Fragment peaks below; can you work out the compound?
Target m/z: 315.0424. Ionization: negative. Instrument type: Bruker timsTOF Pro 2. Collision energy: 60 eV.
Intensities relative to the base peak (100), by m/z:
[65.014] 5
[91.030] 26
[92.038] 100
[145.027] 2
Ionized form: [M-H]-. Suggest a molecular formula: C13H11F3N2O2S. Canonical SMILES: c1(NS(=O)(=O)Cc2ccccc2C(F)(F)F)ccncc1.
